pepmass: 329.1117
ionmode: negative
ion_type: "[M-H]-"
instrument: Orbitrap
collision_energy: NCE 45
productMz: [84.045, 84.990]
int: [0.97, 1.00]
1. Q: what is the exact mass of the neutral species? 330.1191
2. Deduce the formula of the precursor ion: C15H16F3N2O3-
3. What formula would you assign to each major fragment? 84.990 CF3O-, 84.045 C4H6NO-
4. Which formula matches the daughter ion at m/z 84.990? CF3O-
5. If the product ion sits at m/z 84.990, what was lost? C14H16N2O2
6. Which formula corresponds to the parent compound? C15H17F3N2O3
7. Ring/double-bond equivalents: 7
8. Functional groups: amide, lactam, benzene ring, trifluoromethyl
9. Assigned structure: CC(CN1CCCC1=O)NC(=O)c1ccc(OC(F)(F)F)cc1
